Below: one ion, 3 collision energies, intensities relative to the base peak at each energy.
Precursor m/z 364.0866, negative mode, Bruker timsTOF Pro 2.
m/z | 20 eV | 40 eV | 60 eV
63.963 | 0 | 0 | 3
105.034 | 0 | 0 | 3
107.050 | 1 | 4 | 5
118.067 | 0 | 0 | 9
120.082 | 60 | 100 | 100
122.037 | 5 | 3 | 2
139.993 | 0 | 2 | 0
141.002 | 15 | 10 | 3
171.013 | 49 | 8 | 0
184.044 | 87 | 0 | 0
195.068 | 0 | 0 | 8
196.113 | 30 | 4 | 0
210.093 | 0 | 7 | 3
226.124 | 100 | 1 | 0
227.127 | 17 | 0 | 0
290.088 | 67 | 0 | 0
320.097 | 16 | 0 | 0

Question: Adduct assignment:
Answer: [M-H]-
Question: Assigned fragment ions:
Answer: 320.097 C16H18NO4S-; 290.088 C15H16NO3S-; 184.044 C8H10NO2S-; 171.013 C7H7O3S-; 120.082 C8H10N-
Question: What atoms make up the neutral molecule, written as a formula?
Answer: C17H19NO6S
Question: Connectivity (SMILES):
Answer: COc1cc(S(=O)(=O)N(C)c2cccc(C)c2)cc(C(=O)O)c1OC
